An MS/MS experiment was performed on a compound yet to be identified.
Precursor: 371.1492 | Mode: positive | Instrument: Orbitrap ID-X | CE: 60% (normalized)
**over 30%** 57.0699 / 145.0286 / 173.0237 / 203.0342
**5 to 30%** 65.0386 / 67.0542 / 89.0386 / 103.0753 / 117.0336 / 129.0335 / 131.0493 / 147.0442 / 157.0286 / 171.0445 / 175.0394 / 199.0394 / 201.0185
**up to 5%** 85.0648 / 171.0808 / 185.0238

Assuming [M+H-H2O]+, subtracting the adduct gives 371.1492 + 17.0033 = 388.1525 Da for the neutral.
Against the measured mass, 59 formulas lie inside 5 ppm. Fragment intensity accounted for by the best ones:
C12H26FN4O7P +0.4 ppm, 65%
C21H24O7 +0.7 ppm, 100%
C14H24N6O5S -1.0 ppm, 93%
C19H26F2O4S +1.3 ppm, 97%
C15H25N4O6P +3.4 ppm, 93%
Fragment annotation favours C21H24O7, with a +0.7 ppm error and RDBE of 10.
Observed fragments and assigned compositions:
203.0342 C11H7O4+, loss of C10H16O2
201.0185 C11H5O4+, loss of C10H18O2
199.0394 C12H7O3+, loss of C9H16O3
175.0394 C10H7O3+, loss of C11H16O3
173.0237 C10H5O3+, loss of C11H18O3
171.0445 C11H7O2+, loss of C10H16O4
157.0286 C10H5O2+, loss of C11H18O4
67.0542 C5H7+, loss of C16H16O6
57.0699 C4H9+, loss of C17H14O6; butyl cation
Matched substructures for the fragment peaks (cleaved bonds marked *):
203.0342 *Oc1c2occc2cc2ccc(=O)oc12
201.0185 *Oc1c2occc2cc2ccc(=O)oc12
57.0699 *CC(C)C
Output: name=Heraclenol 2'-O-isovalerate; formula=C21H24O7; smiles=CC(C)CC(=O)OC(COc1c2occc2cc2ccc(=O)oc12)C(C)(C)O
Molecule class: Coumarins and derivatives / Furanocoumarins
